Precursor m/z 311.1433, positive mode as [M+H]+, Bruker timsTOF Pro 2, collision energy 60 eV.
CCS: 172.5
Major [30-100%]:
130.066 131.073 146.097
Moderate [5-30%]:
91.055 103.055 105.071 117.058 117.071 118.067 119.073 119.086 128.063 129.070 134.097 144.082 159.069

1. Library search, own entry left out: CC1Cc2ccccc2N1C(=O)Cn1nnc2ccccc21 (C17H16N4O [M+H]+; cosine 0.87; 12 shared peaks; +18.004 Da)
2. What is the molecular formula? C15H22N2O3S
3. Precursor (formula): C15H23N2O3S+
4. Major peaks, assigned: 146.097 C10H12N+, 131.073 C9H9N+, 130.066 C9H8N+
5. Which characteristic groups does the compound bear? amide, sulfonamide, benzene ring
6. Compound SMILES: CCN(CC)S(=O)(=O)CC(=O)N1CCc2ccc(C)cc21
7. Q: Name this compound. N,N-diethyl-2-(6-methyl-2,3-dihydro-1H-indol-1-yl)-2-oxoethane-1-sulfonamide
